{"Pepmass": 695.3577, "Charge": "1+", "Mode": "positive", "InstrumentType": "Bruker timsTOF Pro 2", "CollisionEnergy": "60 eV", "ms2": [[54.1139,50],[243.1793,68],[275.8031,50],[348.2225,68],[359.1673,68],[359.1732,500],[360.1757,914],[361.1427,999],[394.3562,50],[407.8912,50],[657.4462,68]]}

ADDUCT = [2M+Na]+
FORMULA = C21H24N2O2
FRAGMENTS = 359.1732 C21H24N2NaO2+
